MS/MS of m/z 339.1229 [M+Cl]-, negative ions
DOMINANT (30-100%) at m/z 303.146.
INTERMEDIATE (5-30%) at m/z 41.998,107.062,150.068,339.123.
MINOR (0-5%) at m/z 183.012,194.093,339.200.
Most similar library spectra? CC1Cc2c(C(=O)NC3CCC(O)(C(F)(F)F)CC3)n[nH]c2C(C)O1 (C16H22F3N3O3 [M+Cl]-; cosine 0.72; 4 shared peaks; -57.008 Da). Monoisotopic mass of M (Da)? 304.1535. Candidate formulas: C15H20N4O3 (-0.1 ppm), C13H22F2N4S (+0.6 ppm), C10H20F4N4O2 (+4.1 ppm); 12 CHNOPSFCl formulas within 5 ppm. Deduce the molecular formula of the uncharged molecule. C15H20N4O3. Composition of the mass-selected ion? C15H20ClN4O3-. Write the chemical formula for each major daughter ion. 303.146 C15H19N4O3-, 150.068 C7H8N3O-, 107.062 C6H7N2-, 41.998 CNO-. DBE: 8. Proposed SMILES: Cc1noc(C)c1CNC(=O)c1n[nH]c2c1CC(C)OC2C. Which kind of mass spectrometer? Orbitrap ID-X. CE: merged NCE 15/20/60.
